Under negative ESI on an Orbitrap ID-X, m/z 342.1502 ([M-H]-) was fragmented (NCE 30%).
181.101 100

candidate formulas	C15H23ClFN5O (-0.1 ppm), C23H21NO2 (+0.7 ppm), C16H21N7S (-1.3 ppm), C18H24F3NS (-2.0 ppm); 25 CHNOPSFCl formulas within 5 ppm
formula	C23H21NO2
rdbe	14
groups	amide; ketone; benzene ring
smiles	CC(=O)c1cccc(NC(=O)C(C)(c2ccccc2)c2ccccc2)c1
